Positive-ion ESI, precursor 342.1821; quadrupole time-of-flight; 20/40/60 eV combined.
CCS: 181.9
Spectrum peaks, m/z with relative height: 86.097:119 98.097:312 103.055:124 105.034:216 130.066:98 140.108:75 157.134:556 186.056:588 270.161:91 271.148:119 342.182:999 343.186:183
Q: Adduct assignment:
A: [M+H]+
Q: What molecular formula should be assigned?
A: C19H23N3O3
Q: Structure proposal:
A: O=C1CCN(C(=O)Cc2cc(-c3ccccc3)on2)CCCCCN1
